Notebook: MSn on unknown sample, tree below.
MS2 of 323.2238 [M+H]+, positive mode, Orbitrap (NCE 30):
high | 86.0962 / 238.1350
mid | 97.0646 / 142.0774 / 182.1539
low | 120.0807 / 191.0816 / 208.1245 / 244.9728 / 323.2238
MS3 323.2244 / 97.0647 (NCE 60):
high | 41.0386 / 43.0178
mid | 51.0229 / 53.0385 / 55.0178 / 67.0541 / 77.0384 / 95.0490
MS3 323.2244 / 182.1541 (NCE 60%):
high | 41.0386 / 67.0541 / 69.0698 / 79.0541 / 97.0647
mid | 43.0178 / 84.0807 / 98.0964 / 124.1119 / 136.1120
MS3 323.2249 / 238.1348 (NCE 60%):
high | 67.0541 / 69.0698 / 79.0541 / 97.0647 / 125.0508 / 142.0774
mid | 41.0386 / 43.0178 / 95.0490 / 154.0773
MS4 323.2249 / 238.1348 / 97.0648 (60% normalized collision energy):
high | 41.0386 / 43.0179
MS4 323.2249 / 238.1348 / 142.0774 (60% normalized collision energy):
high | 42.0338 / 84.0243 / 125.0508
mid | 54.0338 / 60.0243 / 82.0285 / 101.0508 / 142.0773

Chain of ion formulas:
C17H28FN4O+, minus C11H19FN4 gives C6H9O+
C17H28FN4O+, minus C6H8FN3 gives C11H20NO+
C17H28FN4O+, minus C5H11N gives C12H17FN3O+, minus C6H8FN3 gives C6H9O+
C17H28FN4O+, minus C5H11N gives C12H17FN3O+, minus C6H8O gives C6H9FN3+
formula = C17H27FN4O
smiles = Cc1nc(C)c(F)c(NCC2(N3CCCCC3)CCOCC2)n1
